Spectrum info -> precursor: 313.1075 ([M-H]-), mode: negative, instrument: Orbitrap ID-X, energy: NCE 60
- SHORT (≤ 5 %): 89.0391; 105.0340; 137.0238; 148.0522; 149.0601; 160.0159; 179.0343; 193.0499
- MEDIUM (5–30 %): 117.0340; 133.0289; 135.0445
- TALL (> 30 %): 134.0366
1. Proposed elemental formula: C18H18O5
2. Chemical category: Cinnamic acids and derivatives
3. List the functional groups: ester; phenol; methoxy; benzene ring
4. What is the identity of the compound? p-Hydroxyphenethyl trans-ferulate
5. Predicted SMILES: c1c(C=CC(=O)OCCc2ccc(O)cc2)ccc(O)c1OC
